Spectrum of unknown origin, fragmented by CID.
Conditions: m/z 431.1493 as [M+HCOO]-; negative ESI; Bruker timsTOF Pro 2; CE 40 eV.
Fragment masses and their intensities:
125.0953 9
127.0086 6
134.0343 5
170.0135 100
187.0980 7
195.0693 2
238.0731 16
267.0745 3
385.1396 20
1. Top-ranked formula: C20H23ClN4O2
2. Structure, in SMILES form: Cc1ccc(CNC(=O)C2CCN(c3ncc(C(N)=O)cc3Cl)CC2)cc1
